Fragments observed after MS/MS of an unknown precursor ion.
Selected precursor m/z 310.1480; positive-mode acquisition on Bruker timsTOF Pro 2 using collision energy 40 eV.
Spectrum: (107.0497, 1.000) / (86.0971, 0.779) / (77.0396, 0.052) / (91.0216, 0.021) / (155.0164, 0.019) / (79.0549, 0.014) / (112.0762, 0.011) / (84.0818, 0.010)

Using [M+H]+, the arithmetic 310.1480 - 1.0073 gives 309.1407 Da for M.
Mass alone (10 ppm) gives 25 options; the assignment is C16H23NO3S, error +2.8 ppm, RDBE 6.
The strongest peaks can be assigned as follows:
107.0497 C7H7O+, loss of C9H17NO2S
86.0971 C5H12N+, loss of C11H12O3S
77.0396 C6H5+, loss of C10H19NO3S; phenyl
Fragment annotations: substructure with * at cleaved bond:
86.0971 *N(CC)C1CC1
77.0396 *c1ccc(*)cc1
Assigned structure c1cc(CC(=O)N(CC)C2CC2)ccc1S(=O)(=O)C(C)C; molecular formula C16H23NO3S.
